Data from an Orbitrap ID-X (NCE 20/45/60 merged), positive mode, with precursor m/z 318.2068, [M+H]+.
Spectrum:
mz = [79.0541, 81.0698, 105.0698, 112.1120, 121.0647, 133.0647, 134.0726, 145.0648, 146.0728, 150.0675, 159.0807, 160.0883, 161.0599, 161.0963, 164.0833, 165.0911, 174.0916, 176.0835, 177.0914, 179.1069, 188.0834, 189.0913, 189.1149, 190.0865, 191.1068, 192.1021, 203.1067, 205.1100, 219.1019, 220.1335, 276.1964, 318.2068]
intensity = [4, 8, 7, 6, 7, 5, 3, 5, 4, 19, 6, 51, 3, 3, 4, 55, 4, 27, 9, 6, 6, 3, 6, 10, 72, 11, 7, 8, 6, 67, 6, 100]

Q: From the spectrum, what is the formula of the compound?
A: C19H27NO3
Q: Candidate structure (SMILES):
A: COc1cc2c(cc1OC)C1CC(=O)C(CC(C)C)CN1CC2
